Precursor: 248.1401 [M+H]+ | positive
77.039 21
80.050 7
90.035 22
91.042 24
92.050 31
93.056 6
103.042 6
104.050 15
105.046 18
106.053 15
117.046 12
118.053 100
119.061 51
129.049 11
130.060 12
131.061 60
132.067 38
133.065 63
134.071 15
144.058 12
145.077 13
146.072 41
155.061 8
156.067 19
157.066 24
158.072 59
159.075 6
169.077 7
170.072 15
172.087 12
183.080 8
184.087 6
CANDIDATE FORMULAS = C10H18FN3O3 (-1.6 ppm), C13H17N3O2 (+3.0 ppm), C11H22NO3P (-3.7 ppm), C12H22ClNO2 (-4.4 ppm); 6 CHNOPSFCl formulas within 10 ppm
FORMULA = C13H17N3O2
NAME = [(2S,4S)-1-(1H-1,3-benzodiazol-2-yl)-4-methoxypyrrolidin-2-yl]methanol
SMILES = COC1CC(CO)N(c2nc3ccccc3[nH]2)C1
INSTRUMENT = Bruker timsTOF Pro 2
COLLISION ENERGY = 60 eV
CCS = 155.6
